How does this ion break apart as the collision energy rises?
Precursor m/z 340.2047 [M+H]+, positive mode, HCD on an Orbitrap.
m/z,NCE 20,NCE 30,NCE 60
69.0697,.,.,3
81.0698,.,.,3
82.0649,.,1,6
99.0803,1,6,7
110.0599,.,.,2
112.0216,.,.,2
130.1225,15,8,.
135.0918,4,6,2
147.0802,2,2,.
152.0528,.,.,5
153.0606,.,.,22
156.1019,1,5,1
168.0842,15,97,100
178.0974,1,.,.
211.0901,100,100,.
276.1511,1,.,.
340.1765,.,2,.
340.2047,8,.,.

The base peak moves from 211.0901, C10H15N2OS+, at the lowest energy to 168.0842, C9H14NS+, at the highest.
{"fragments": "211.0901 C10H15N2OS+, 168.0842 C9H14NS+, 153.0606 C8H11NS+, 130.1225 C7H16NO+", "formula": "C17H29N3O2S", "smiles": "CC(NC(=O)N(C)CC1CCOCC1)c1nc(C(C)(C)C)cs1"}
